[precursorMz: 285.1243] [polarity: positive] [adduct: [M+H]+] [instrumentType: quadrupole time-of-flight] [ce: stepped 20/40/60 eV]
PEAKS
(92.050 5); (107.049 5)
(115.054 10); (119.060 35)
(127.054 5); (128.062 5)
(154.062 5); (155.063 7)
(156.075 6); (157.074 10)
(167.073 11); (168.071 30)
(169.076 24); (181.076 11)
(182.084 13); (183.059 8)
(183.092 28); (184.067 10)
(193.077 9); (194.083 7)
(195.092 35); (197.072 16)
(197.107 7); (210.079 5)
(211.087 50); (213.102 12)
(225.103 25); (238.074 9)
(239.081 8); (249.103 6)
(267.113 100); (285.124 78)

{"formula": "C16H16N2O3", "smiles": "CC(=Cc1ccc(OCCC(=O)O)cc1)c1cnccn1"}
